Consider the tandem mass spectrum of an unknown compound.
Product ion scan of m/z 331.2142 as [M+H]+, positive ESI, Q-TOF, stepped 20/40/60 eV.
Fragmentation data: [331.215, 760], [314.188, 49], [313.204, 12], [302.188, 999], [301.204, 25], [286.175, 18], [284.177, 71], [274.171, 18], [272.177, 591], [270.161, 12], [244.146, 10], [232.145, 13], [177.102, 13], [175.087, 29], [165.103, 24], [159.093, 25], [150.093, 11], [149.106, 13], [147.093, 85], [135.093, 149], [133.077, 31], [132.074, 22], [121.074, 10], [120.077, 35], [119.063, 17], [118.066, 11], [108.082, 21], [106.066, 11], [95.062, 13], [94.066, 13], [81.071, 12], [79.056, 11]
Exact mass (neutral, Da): 330.2056. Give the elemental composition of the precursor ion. C18H27N4O2+. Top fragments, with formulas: 302.188 C17H24N3O2+, 272.177 C16H22N3O+, 135.093 C8H11N2+. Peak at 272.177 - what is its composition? C16H22N3O+. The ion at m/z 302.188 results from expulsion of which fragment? CH3N. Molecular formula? C18H26N4O2. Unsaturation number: 8. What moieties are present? amide; secondary amine; imidazole. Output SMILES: c12ncn(CC(=O)NCC3CC=CC3)c1CCNC21CCOCC1.
